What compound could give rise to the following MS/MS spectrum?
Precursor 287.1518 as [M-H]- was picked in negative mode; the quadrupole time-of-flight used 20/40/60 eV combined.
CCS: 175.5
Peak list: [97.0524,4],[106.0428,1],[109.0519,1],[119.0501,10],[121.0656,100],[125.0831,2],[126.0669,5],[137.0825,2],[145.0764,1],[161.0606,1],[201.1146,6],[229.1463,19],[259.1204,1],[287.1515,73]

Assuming [M-H]-, what neutral mass results? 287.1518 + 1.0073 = 288.1591 Da.
We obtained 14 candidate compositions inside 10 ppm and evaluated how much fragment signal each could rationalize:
C15H20N4O2 +1.6 ppm, 100%
C12H21FN4O3 -2.4 ppm, 95%
C13H25N2O3P -4.2 ppm, 97%
C8H17FN10O +6.9 ppm, 100%
Tie-break: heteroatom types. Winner C15H20N4O2 (+1.6 ppm, RDBE 8); runner-up C8H17FN10O needs more element kinds.
Peak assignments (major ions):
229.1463 C13H17N4-, loss of C2H2O2
201.1146 C11H13N4-, loss of C4H6O2
121.0656 C8H9O-, loss of C7H10N4O
119.0501 C8H7O-, loss of C7H12N4O
97.0524 C3H5N4-, loss of C12H14O2
Thus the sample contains 2-(3,4-dimethylphenoxy)-N-(1-ethyl-3-methyl-1H-1,2,4-triazol-5-yl)acetamide (C15H20N4O2), drawn as Cc1cc(OCC(=O)Nc2nc(C)nn2CC)ccc1C.
